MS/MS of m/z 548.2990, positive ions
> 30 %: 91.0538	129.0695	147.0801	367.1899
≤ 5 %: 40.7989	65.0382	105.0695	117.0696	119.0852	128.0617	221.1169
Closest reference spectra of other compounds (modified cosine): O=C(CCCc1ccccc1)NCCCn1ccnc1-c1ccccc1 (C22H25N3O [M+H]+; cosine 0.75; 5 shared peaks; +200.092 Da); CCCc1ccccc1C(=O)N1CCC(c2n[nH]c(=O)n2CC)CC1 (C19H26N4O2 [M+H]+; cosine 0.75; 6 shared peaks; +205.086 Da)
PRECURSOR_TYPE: [M+NH4]+
What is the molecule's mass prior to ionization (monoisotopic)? 530.2668
Which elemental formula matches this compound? C33H38O6
Proposed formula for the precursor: C33H42NO6+
Assign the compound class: Glycerolipids / Triradylcglycerols
Which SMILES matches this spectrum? c1ccccc1CCCC(=O)OC(COC(=O)CCCc1ccccc1)COC(=O)CCCc1ccccc1
Structure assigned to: Glycerol phenylbutyrate
MS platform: Orbitrap ID-X
Which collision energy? stepped or merged NCE 15/20/60
